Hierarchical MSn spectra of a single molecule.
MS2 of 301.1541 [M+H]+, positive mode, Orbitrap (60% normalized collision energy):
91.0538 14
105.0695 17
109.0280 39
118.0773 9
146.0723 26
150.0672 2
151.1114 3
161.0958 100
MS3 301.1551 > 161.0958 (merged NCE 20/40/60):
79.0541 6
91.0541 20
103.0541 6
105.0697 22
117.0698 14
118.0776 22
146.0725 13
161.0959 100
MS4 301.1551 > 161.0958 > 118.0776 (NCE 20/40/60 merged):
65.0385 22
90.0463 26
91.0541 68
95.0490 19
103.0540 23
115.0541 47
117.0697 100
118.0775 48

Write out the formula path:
C17H21N2O3+ -(C6H8N2O2)-> C11H13O+ -(C2H3O)-> C9H10+
FORMULA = C17H20N2O3
SMILES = Cc1occc1C(=O)NNC(=O)c1ccc(C(C)(C)C)cc1
